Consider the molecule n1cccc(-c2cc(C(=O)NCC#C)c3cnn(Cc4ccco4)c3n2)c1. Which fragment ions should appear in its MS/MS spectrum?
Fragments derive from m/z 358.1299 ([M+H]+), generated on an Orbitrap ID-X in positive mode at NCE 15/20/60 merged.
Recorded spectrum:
358.1296 999 C20H16N5O2+
278.1038 172 C15H12N5O+
252.0880 80 C13H10N5O+
250.1085 49 C14H12N5+
248.0820 46
222.0771 90 C12H8N5+
220.0871 42
205.0760 37
196.0742 141 C11H8N4+
168.0680 105
81.0332 381 C5H5O+
53.0384 99 C4H5+
